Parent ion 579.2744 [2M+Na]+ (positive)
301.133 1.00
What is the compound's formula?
C15H19FN2O2
Which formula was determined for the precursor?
C30H38F2N4NaO4+
What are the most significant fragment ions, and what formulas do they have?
301.133 C15H19FN2NaO2+
Instrument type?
Bruker timsTOF Pro 2
Collision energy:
20 eV
CCS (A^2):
230.6
